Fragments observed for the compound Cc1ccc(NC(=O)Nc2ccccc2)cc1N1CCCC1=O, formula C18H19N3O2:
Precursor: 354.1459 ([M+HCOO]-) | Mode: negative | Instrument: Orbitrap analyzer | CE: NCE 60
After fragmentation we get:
Abundant (> 30 %):
92.050 189.103
Less abundant (5–30 %):
44.998
Low abundance (≤ 5 %):
171.092
